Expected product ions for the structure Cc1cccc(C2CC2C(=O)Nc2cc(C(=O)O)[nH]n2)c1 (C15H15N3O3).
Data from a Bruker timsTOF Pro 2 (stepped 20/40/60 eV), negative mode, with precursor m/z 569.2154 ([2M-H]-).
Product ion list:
**+++ over 30%** 284.1052 [C15H14N3O3-]
**++ 5 to 30%** 240.1147 [C14H14N3O-]	174.0926 [C11H12NO-]	199.0879
CCS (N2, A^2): 238.1
